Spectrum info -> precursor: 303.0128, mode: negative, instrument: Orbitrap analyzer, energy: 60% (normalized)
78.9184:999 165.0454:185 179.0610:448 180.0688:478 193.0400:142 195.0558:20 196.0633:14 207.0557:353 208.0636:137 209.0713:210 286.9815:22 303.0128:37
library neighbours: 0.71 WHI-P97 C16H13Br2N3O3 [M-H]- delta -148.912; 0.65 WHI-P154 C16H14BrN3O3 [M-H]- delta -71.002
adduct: [M-H]-
neutral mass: 304.0211
formula: C14H13BrN2O
fragments: 180.0688 C12H8N2-; 179.0610 C12H7N2-; 78.9184 Br-
diagnostic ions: 78.9184 = bromide
groups: phenol, nitrile, benzene ring, aryl bromide
smiles: CC(C)(C)c1cc(C=C(C#N)C#N)cc(Br)c1O
